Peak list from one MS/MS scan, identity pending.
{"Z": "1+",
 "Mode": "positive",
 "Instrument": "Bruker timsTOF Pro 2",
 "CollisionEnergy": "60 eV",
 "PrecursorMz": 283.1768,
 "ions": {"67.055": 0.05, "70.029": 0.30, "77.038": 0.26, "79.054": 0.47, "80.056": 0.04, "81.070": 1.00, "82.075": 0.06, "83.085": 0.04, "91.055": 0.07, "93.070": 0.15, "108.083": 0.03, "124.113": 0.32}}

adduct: [M+H]+
neutral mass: 282.1692
precursor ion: C13H23N4O3+
formula: C13H22N4O3
groups: amide; methoxy; secondary amine
smiles: COCc1noc(C(C)NC2CCCCC2C(N)=O)n1
